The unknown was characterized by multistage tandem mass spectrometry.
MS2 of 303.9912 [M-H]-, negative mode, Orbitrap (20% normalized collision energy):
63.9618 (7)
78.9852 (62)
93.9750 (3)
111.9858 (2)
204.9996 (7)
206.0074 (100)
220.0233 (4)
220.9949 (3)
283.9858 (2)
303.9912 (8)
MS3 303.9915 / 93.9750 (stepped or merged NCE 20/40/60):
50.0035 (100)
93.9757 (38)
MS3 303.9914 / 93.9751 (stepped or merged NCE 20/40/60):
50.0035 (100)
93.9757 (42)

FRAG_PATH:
C11H8F2NO3S2-, minus C7H8F2O3S gives C4NS-
C11H8F2NO3S2-, minus C7H8F2O3S gives C4NS-
{"formula": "C11H9F2NO3S2", "smiles": "c1(F)cc(F)ccc1Oc1ccsc1NS(C)(=O)=O"}
